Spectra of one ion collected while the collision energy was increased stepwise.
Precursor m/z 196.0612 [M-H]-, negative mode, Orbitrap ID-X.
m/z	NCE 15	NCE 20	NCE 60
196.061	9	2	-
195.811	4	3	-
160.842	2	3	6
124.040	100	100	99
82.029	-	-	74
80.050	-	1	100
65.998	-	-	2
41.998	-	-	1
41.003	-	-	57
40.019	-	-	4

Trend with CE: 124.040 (C6H6NO2-) dominant early, 80.050 (C5H6N-) dominant late.
Q: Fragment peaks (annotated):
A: 124.040 C6H6NO2-; 82.029 C4H4NO-; 80.050 C5H6N-; 41.003 C2HO-
Q: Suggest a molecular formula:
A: C9H11NO4
Q: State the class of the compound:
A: Pyridines and derivatives
Q: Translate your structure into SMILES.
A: Cc1cc(O)cc(=O)n1CCC(=O)O
Q: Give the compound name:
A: 3-(4-hydroxy-6-methyl-2-oxo-1,2-dihydropyridin-1-yl)propanoic acid
